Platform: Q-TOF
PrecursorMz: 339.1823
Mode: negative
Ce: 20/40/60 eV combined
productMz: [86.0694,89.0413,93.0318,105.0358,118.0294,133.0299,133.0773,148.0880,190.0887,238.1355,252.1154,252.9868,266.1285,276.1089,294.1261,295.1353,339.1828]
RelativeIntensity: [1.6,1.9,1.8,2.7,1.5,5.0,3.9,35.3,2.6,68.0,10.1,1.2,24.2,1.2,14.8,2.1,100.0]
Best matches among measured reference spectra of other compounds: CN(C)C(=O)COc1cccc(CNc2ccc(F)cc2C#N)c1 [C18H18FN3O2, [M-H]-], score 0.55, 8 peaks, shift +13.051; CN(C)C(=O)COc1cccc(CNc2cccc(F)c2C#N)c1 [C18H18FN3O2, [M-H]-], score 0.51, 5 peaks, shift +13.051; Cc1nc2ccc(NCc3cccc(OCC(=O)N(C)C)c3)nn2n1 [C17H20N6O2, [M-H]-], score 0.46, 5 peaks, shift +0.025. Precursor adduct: [M-H]-. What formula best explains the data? C19H24N4O2. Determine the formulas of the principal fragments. 294.1261 C17H16N3O2-, 266.1285 C16H16N3O-, 252.1154 C15H14N3O-, 238.1355 C15H16N3-, 148.0880 C8H10N3-, 133.0773 C8H9N2-, 133.0299 C8H5O2-. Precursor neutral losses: C2H7N (dimethylamine or ethylamine) to 294.1261. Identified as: N,N-dimethyl-2-[2-({[2-(1-methylcyclopropyl)pyrimidin-4-yl]amino}methyl)phenoxy]acetamide. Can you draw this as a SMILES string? CN(C)C(=O)COc1ccccc1CNc1ccnc(C2(C)CC2)n1.
